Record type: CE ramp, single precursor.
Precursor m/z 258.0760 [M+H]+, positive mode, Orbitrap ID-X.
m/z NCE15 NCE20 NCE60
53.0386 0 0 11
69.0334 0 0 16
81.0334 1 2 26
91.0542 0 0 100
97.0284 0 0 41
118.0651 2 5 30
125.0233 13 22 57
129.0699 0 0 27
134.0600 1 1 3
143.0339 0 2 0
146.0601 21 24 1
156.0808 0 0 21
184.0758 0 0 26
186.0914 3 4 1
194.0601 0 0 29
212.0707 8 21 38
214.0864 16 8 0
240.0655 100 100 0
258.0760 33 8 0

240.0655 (C14H10NO3+) dominates at low energy and 91.0542 (C7H7+) at high energy.
1. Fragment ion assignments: 240.0655 C14H10NO3+, 214.0864 C13H12NO2+, 212.0707 C13H10NO2+, 194.0601 C13H8NO+, 184.0758 C12H10NO+, 156.0808 C11H10N+, 146.0601 C9H8NO+, 125.0233 C6H5O3+
2. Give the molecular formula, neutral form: C14H11NO4
3. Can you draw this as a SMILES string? c1cc(CN2C(=O)Cc3ccccc32)c(C(=O)O)o1
